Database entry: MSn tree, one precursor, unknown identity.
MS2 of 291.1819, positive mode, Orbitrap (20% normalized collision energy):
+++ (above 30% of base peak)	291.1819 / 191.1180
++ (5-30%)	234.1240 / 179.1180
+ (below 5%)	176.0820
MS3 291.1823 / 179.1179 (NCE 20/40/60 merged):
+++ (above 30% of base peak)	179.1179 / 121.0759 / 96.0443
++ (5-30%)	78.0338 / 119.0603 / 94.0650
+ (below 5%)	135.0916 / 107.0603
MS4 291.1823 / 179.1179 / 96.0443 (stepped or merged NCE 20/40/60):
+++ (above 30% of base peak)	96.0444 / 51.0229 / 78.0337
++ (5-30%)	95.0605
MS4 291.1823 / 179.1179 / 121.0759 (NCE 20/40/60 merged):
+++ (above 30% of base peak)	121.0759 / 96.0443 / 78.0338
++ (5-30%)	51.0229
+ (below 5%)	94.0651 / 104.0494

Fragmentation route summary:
C15H23N4O2+, minus C5H8N2O gives C10H15N2O+, minus C5H9N gives C5H6NO+
C15H23N4O2+, minus C5H8N2O gives C10H15N2O+, minus C3H6O gives C7H9N2+
Question: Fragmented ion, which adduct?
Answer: [M+H]+
Question: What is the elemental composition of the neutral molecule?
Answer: C15H22N4O2
Question: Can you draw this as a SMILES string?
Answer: CC1CN(c2ccc(CNC(=O)NC3CC3)cn2)CCO1
